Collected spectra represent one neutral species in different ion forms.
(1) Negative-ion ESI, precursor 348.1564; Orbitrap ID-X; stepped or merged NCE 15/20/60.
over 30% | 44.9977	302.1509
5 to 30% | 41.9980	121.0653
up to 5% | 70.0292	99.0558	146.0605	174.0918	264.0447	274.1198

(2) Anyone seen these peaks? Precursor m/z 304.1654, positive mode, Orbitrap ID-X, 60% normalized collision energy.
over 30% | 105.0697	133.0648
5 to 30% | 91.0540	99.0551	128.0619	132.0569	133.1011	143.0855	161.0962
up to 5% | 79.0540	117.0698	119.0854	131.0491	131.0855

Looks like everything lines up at 303.1582 from 348.1564 as [M+HCOO]-; 303.1581 from 304.1654 as [M+H]+ neutral.
1. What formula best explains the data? C16H21N3O3
2. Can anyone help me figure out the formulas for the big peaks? from the [M+H]+ precursor, 161.0962 C11H13O+, 133.1011 C10H13+, 133.0648 C9H9O+, 132.0569 C9H8O+, 105.0697 C8H9+
3. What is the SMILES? CCc1cccc2c1OCCC2NC(=O)N1CCNC(=O)C1
